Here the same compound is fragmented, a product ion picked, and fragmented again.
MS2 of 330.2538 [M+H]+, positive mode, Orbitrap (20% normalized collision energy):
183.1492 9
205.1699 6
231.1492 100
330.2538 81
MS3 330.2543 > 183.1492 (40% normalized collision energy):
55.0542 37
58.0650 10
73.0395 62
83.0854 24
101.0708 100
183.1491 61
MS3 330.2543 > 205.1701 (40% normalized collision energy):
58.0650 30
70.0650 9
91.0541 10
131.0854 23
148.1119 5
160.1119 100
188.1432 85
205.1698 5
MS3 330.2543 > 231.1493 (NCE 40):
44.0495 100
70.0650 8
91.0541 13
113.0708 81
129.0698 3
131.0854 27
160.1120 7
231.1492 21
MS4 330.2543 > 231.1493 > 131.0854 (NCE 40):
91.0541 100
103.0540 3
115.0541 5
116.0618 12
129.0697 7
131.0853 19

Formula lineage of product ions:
C20H32N3O+ -(C10H13N)-> C10H19N2O+
C20H32N3O+ -(C7H11NO)-> C13H21N2+
C20H32N3O+ -(C6H13N)-> C14H19N2O+ -(C4H8N2O)-> C10H11+
Formula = C20H31N3O
Smiles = C1(NC(=O)NCCCN2CCC(c3ccccc3)C2)CCCCC1
